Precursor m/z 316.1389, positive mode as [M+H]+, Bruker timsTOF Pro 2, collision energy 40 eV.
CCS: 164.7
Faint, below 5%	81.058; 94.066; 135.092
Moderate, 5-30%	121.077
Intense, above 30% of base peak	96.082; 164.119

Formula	C13H16F3N5O
Fragments	96.082 C6H10N+
Name	4-(1H-imidazol-2-yl)-1-{[3-(2,2,2-trifluoroethyl)-1,2,4-oxadiazol-5-yl]methyl}piperidine
Smiles	FC(F)(F)Cc1noc(CN2CCC(c3ncc[nH]3)CC2)n1
